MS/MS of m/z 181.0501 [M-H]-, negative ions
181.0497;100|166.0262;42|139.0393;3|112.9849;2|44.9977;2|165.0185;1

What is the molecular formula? C9H10O4
Neutral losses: CH3 (a methyl radical) to 166.0262
Biosynthetic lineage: Polyketides; Phloroglucinols; Acyl phloroglucinols
Translate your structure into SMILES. COc1cc(O)cc(O)c1C(C)=O
Title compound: 1-(2,4-Dihydroxy-6-methoxyphenyl)ethan-1-one
Family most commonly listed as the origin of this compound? Asteraceae
Instrument: Orbitrap ID-X
Collision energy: NCE 20%
